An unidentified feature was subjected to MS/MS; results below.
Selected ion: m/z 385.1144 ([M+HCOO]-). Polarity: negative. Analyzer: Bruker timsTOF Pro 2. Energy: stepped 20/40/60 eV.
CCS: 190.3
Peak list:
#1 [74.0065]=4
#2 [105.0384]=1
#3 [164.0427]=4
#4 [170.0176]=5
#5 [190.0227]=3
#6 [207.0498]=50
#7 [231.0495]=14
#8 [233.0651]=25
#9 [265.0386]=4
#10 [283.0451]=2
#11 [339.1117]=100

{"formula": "C12H19F3N4O2S", "smiles": "S(=O)(CCNC(=O)Nc1cnn(CC(F)(F)F)c1)C(C)(C)C"}
